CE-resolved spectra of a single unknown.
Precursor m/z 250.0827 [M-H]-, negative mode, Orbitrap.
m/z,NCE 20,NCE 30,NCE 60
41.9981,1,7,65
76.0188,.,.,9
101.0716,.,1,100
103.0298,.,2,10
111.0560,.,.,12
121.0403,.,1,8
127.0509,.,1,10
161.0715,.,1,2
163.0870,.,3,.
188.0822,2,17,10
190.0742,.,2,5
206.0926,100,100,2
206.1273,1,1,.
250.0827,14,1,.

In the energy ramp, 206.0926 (C10H12N3O2-) starts as the base peak and 101.0716 (C4H9N2O-) ends as it.
Determine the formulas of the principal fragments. 206.0926 C10H12N3O2-, 188.0822 C10H10N3O-, 111.0560 C5H7N2O-, 103.0298 C6H3N2-, 101.0716 C4H9N2O-, 41.9981 CNO-. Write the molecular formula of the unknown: C11H13N3O4. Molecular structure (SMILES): CC(C)(NC(=O)c1ccc(C(=O)O)cn1)C(N)=O.
